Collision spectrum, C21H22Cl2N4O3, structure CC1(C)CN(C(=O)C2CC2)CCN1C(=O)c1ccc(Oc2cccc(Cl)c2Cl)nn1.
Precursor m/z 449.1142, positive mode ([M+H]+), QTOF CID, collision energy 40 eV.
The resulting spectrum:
strong (>30%): 310.015
medium (5-30%): 166.123 265.989 266.975 363.079 381.089
weak (<5%): 364.073
